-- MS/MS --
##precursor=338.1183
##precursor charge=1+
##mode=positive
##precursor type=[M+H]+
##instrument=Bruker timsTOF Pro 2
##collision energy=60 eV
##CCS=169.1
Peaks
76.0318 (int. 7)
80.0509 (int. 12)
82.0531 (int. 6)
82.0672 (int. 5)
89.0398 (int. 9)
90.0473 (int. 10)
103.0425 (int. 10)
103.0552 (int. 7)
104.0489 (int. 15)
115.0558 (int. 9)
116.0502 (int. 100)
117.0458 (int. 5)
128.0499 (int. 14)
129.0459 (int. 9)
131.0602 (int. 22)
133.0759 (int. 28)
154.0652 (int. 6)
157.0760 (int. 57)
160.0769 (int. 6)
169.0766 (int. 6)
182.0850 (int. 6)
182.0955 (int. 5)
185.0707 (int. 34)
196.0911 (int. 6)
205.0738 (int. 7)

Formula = C15H19N3O4S
Groups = sulfone, methoxy, secondary amine, benzene ring
Smiles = COCc1ccccc1-c1noc(CC2CNCCS2(=O)=O)n1
Name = 2-({3-[2-(methoxymethyl)phenyl]-1,2,4-oxadiazol-5-yl}methyl)-1lambda6-thiomorpholine-1,1-dione
